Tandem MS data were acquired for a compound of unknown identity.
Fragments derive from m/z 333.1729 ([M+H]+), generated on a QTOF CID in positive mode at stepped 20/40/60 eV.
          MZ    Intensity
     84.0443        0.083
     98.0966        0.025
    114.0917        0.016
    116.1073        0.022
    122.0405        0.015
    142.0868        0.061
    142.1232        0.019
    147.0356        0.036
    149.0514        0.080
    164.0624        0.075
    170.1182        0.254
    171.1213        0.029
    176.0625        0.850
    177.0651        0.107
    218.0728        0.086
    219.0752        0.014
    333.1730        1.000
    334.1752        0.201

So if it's [M+H]+, the molecule itself is 333.1729 - 1.0073 = 332.1656 Da.
Taking C17H21FN4O2 from the 42 candidates at 10 ppm (+2.3 ppm error, RDBE 9).
Taking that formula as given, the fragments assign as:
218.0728 C11H9FN3O+, loss of C6H13NO
176.0625 C9H7FN3+, loss of C8H15NO2
170.1182 C9H16NO2+, loss of C8H6FN3
149.0514 C8H6FN2+, loss of C9H16N2O2
84.0443 C4H6NO+, loss of C13H16FN3O
Cleaved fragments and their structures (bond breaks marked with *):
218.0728 *C(=O)CCNc1ncnc2cccc(F)c12
176.0625 *CNc1ncnc2cccc(F)c12
170.1182 *CCC(=O)N1CC(C)OC(C)C1
149.0514 *c1ncnc2cccc(F)c12
Hence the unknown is CC1CN(C(=O)CCNc2ncnc3cccc(F)c23)CC(C)O1, corresponding to C17H21FN4O2.
